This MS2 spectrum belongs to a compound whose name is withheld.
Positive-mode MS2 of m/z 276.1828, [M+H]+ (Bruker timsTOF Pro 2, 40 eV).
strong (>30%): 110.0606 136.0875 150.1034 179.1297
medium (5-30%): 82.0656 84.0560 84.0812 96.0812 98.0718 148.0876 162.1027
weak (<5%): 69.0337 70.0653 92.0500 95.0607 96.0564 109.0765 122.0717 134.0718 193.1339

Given [M+H]+, one obtains M = 276.1828 - 1.0073 = 275.1755 Da.
At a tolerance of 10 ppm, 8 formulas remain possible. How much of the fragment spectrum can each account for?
C11H22FN5O2 -0.8 ppm, 68%
C12H26N3O2P -2.7 ppm, 58%
C14H21N5O +3.3 ppm, 100%
C13H26ClN3O -3.3 ppm, 41%
C13H25NO5 +8.2 ppm, 42%
Formula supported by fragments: C14H21N5O, +3.3 ppm, RDBE 7.
With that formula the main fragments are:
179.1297 C9H15N4+, loss of C5H7NO
150.1034 C8H12N3+, loss of C6H10N2O
148.0876 C8H10N3+, loss of C6H12N2O
136.0875 C7H10N3+, loss of C7H12N2O
110.0606 C6H8NO+, loss of C8H14N4
96.0812 C6H10N+, loss of C8H12N4O
84.0812 C5H10N+, loss of C9H12N4O; tetrahydropyridinium (piperidine type)
Candidate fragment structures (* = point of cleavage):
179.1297 *CN1CCCCC1c1n[nH]c(C)n1
150.1034 *CCCCC(*)c1n[nH]c(C)n1
148.0876 *CCCCC(*)c1n[nH]c(C)n1
136.0875 *CCCC(*)c1n[nH]c(C)n1
Hence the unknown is Cc1nc(C2CCCCN2Cc2nc(C)c(C)o2)n[nH]1, corresponding to C14H21N5O.
